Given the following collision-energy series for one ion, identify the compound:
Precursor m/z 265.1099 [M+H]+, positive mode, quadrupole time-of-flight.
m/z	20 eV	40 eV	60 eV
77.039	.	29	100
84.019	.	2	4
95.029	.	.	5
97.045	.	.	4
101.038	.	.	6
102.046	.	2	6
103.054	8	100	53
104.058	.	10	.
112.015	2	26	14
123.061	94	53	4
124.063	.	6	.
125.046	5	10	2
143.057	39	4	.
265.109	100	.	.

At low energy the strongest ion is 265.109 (C12H14FN4O2+), but at high energy 77.039 (C6H5+) outgrows it.
{"fragments": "143.057 C4H7N4O2+; 123.061 C8H8F+; 112.015 C3H2N3O2+; 103.054 C8H7+; 77.039 C6H5+", "formula": "C12H13FN4O2", "smiles": "CN(CCc1ccccc1F)C(=O)c1nc(=O)[nH][nH]1", "name": "N-[2-(2-fluorophenyl)ethyl]-N-methyl-5-oxo-2,5-dihydro-1H-1,2,4-triazole-3-carboxamide"}
